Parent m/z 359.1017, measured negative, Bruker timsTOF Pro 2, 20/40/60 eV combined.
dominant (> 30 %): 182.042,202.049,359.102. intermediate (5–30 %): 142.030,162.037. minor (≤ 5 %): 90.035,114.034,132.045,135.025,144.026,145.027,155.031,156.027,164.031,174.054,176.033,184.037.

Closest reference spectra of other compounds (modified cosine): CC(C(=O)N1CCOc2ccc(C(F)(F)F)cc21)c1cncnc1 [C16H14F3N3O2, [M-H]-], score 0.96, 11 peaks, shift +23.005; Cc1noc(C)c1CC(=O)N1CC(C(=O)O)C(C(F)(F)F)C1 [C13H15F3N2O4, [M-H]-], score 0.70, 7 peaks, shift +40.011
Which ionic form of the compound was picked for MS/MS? [M-H]-
Which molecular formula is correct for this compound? C19H15F3N2O2
Functional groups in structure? amide, benzene ring, indole, trifluoromethyl
What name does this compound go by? 2-(1H-indol-3-yl)-1-[6-(trifluoromethyl)-3,4-dihydro-2H-1,4-benzoxazin-4-yl]ethan-1-one
SMILES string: FC(F)(F)c1ccc2c(c1)N(C(=O)Cc1c[nH]c3ccccc13)CCO2
